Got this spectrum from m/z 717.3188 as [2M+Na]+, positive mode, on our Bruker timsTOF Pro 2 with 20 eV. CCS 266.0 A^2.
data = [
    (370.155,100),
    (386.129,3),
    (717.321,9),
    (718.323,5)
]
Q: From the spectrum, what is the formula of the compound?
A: C18H22FN3O3
